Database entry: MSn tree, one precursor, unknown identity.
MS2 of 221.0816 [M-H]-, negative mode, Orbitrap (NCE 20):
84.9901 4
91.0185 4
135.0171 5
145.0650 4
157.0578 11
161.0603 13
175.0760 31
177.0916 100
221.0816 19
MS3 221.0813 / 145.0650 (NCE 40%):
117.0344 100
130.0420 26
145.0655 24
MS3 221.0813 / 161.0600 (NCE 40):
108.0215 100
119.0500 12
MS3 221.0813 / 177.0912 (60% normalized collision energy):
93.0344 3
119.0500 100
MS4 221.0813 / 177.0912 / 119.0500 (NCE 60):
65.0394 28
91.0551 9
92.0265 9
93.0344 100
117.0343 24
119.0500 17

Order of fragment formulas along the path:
C12H13O4-, minus C2H4O3 gives C10H9O-
C12H13O4-, minus C2H4O2 gives C10H9O2-
C12H13O4-, minus CO2 gives C11H13O2-, minus C3H6O gives C8H7O-
Question: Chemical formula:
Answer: C12H14O4
Question: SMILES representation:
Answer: C1COCCC1(C(=O)O)c1ccc(O)cc1
